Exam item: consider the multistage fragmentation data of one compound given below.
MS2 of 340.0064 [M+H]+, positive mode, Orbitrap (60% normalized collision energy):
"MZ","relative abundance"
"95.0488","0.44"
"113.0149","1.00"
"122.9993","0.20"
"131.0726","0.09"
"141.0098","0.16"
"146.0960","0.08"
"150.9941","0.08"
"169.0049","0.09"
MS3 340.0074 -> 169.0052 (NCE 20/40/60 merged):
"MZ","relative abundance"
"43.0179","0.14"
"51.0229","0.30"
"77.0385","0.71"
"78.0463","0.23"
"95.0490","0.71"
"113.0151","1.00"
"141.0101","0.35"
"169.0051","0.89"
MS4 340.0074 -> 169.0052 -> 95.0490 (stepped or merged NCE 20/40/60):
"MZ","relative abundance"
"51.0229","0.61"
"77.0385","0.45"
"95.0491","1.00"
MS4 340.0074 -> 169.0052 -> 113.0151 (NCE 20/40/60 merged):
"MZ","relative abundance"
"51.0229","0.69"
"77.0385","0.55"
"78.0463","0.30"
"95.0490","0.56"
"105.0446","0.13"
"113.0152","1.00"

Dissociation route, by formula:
C11H15ClNO5S2+ -(C3H9NO3S2)-> C8H6ClO2+ -(C2O2)-> C6H6Cl+
Formula: C11H14ClNO5S2
Smiles: Cc1c(C(=O)O)cc(Cl)cc1S(=O)(=O)NCC[S+](C)[O-]
